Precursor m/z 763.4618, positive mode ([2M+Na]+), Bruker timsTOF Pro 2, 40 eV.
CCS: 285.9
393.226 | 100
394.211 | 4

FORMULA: C21H30N4O2
